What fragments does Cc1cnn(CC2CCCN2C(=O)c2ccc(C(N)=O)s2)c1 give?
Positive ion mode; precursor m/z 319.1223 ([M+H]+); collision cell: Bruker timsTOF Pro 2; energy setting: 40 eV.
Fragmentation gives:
+++ (30-100%): 153.997 [C6H4NO2S+] 237.070 [C11H13N2O2S+]
++ (5-30%): 110.991 [C5H3OS+]
+ (0-5%): 155.992 239.065
Ion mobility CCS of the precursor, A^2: 176.4
